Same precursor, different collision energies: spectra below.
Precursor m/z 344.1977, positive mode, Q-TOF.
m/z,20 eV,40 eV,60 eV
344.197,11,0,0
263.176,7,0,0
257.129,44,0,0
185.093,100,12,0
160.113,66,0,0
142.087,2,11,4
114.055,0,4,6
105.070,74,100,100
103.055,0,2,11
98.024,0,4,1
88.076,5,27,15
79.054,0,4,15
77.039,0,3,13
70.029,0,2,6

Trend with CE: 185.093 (C8H13N2O3+) dominant early, 105.070 (C8H9+) dominant late.
1. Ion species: [M+H]+
2. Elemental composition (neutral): C19H25N3O3
3. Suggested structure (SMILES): C1COCCN1C(=O)CCNC(=O)N(CC#C)Cc1ccc(C)cc1
